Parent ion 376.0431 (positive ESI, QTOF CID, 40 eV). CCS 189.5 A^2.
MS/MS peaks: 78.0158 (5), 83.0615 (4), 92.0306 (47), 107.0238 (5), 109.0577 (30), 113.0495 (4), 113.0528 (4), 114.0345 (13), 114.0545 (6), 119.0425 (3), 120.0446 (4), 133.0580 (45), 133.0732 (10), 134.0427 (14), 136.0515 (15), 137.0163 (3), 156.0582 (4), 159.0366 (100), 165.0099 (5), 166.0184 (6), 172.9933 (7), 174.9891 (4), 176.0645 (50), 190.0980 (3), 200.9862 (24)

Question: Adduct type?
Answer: [M+H]+
Question: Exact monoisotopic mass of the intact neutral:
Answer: 375.0353
Question: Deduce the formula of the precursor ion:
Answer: C15H14Cl2F2N3O2+
Question: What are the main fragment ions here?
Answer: 165.0099 C9H6ClO+, 159.0366 C6H5F2N2O+, 133.0580 C5H7F2N2+
Question: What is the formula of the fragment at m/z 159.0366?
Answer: C6H5F2N2O+
Question: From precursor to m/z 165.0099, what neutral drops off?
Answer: C6H8ClF2N3O
Question: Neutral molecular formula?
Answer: C15H13Cl2F2N3O2
Question: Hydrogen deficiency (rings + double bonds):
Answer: 9
Question: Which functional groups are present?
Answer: amide, benzene ring, pyrazole, aryl chloride
Question: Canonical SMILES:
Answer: Cn1ncc(C(=O)NC2CCOc3c2ccc(Cl)c3Cl)c1C(F)F
